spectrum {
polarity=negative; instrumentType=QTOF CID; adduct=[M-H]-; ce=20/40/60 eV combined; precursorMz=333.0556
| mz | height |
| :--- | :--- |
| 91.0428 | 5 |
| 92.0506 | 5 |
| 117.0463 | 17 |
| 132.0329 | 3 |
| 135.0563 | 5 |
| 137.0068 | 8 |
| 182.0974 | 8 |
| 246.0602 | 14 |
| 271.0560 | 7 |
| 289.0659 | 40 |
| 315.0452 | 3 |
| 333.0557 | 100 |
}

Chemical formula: C15H14N2O5S. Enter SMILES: O=S(=O)(Nc1ccccc1C(N)=O)c1cc(C(=O)O)ccc1C. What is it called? 3-[(2-carbamoylphenyl)sulfamoyl]-4-methylbenzoic acid.
